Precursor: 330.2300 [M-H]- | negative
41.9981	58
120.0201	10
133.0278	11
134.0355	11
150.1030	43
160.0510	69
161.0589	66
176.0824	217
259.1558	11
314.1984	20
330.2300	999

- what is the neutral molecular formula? C18H29N5O
- What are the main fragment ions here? 176.0824 C9H10N3O-, 161.0589 C8H7N3O-, 160.0510 C8H6N3O-, 150.1030 C8H12N3-, 41.9981 CNO-
- What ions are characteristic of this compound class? 41.9981 = cyanate
- Output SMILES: N(C(=O)N1CCCC(N2CCCC2)C1)c1cnc(C(C)(C)C)nc1
- Instrument: Orbitrap ID-X
- CE: merged NCE 20/60
